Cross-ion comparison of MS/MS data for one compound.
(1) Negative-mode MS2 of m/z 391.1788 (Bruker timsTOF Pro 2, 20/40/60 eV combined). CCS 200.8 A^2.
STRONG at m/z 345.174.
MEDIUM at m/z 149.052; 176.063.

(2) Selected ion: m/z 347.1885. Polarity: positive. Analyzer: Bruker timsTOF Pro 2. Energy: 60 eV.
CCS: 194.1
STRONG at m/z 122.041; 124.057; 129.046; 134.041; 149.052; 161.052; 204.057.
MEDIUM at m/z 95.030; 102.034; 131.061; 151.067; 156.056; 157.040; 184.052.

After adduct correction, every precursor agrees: 346.1806 from 391.1788 as [M+HCOO]-, 346.1812 from 347.1885 as [M+H]+.
- Deduce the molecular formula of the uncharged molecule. C18H23FN4O2
- Fragment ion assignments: from the [M+HCOO]- precursor, 345.174 C18H22FN4O2-; 176.063 C9H7FN3-
- Write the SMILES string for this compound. CC1(C)CC(NC(=O)Nc2cnn(-c3ccccc3F)c2)C(C)(C)O1
